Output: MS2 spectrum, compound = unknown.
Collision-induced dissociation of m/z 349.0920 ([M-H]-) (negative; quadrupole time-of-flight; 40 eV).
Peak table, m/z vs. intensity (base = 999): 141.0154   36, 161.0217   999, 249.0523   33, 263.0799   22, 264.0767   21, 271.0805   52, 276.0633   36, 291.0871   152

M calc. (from [M-H]-): 349.0920 + 1.0073 = 350.0993 Da
Elemental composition C16H13F3N4O2 (+0.6 ppm, RDBE 11), picked from 108 formulas within 10 ppm.
Fragment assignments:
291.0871 C14H10F3N4-, loss of C2H2O2
271.0805 C14H9F2N4-, loss of C2H3FO2
161.0217 C7H4F3O-, loss of C9H8N4O
141.0154 C7H3F2O-, loss of C9H9FN4O
Suggested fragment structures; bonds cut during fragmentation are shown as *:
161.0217 *Oc1ccc(C(F)(F)F)cc1
Best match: Cc1n[nH]c2ncc(NC(=O)COc3ccc(C(F)(F)F)cc3)cc12 [C16H13F3N4O2]
